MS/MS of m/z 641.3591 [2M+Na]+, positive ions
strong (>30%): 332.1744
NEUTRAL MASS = 309.1841
FORMULA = C19H23N3O
FRAGMENTS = 332.1744 C19H23N3NaO+
INSTRUMENT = Bruker timsTOF Pro 2
COLLISION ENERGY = 20 eV
CCS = 244.7
